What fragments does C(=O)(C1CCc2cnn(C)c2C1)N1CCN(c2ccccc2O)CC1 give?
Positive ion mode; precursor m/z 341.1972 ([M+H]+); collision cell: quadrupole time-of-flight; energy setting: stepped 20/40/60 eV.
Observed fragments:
- 30-100%: 341.1977 [C19H25N4O2+] / 135.0925 [C8H11N2+] / 179.1186 [C10H15N2O+]
- 5-30%: 94.0659 [C6H8N+]
- 0-5%: 108.0817 [C7H10N+] / 93.0581 [C6H7N+] / 120.0690 [C7H8N2+] / 133.0771 [C8H9N2+] / 163.0874 [C9H11N2O+] / 77.0391 [C6H5+]
Collision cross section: 190.8
